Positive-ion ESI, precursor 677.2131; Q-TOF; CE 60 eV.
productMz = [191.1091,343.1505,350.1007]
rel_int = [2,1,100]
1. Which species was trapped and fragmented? [2M+Na]+
2. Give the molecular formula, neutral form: C13H20F3NO3S
3. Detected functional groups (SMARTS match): amide; sulfone; trifluoromethyl
4. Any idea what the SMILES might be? FC(F)(F)C1CS(=O)(=O)CC1C(=O)N1CCCC(C)CC1
